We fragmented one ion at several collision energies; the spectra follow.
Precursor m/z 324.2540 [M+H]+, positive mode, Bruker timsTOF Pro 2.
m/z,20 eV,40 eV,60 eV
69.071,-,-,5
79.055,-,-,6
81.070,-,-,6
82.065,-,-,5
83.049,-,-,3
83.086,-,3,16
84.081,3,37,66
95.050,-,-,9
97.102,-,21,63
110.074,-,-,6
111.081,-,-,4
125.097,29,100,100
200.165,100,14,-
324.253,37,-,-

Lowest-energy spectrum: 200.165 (C11H22NO2+) on top. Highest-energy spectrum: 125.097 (C8H13O+) on top.
Fragments	200.165 C11H22NO2+, 125.097 C8H13O+, 97.102 C7H13+, 84.081 C5H10N+, 83.086 C6H11+
Formula	C19H33NO3
Smiles	CC1(C)C(C(=O)N2CCC(OCC3CCCCO3)CC2)C1(C)C
